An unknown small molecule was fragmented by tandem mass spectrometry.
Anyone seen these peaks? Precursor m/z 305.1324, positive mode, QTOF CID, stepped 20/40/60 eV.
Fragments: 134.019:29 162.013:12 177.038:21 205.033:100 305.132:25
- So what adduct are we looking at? [M+H]+
- Formula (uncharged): C16H20N2O2S
- Proposed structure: O(C)c1ccc2sc(C(=O)N(C)C3CCNC3)c(C)c2c1
- Assigned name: 5-methoxy-N,3-dimethyl-N-(pyrrolidin-3-yl)-1-benzothiophene-2-carboxamide
